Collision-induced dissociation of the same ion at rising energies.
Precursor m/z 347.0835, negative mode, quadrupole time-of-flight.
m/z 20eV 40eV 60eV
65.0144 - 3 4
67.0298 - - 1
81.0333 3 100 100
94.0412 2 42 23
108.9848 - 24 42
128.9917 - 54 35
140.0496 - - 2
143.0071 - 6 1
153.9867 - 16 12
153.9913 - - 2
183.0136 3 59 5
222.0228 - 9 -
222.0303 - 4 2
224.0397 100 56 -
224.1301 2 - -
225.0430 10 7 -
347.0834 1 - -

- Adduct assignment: [M-H]-
- Main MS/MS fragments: 224.0397 C10H8ClFN3-; 128.9917 C6H3ClF-; 108.9848 C6H2Cl-; 94.0412 C4H4N3-
- Best-fit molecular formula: C15H14ClFN6O
- Structure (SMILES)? Cn1cc(NC(=O)Nc2ccnn2Cc2ccc(Cl)c(F)c2)cn1
